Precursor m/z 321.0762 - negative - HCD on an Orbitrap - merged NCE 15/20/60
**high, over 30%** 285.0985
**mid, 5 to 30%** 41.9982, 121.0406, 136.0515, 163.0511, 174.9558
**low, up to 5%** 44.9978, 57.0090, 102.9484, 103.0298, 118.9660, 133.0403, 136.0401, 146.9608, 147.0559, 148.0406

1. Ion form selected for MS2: [M+Cl]-
2. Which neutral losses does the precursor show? ClH (hydrogen chloride) to 285.0985
3. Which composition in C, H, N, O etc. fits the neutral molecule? C14H14N4O3
4. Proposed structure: Cc1ncc(CO)c(C=NNC(=O)c2ccncc2)c1O
5. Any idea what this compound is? Pyridoxal isonicotinoyl hydrazone
